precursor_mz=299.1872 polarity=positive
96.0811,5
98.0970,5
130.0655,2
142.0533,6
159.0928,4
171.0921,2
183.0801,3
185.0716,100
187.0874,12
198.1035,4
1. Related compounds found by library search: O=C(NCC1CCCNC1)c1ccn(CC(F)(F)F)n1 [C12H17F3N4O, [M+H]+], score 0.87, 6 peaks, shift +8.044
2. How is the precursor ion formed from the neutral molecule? [M+H]+
3. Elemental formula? C17H22N4O
4. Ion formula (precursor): C17H23N4O+
5. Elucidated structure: Cc1cc(C(=O)NCC2CCN(C)C2)nn1-c1ccccc1
6. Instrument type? Bruker timsTOF Pro 2
7. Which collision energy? 40 eV
8. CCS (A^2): 178.6
